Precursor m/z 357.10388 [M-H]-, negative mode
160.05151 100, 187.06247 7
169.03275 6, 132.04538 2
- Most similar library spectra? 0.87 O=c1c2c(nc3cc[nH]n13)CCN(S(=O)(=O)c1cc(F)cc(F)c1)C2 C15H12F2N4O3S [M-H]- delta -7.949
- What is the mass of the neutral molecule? 358.1100
- what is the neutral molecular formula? C17H18N4O3S
- Can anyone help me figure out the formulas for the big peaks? 187.06247 C9H7N4O-; 169.03275 C8H9O2S-; 160.05151 C8H6N3O-
- Name: 7-[(2-ethylphenyl)sulfonyl]-5,6,7,8-tetrahydropyrazolo[1,5-a]pyrido[4,3-d]pyrimidin-9(1H)-one
- Output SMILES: CCc1ccccc1S(=O)(=O)N1CCc2nc3cc[nH]n3c(=O)c2C1
- Which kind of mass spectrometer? Orbitrap ID-X
- Collision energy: NCE 45
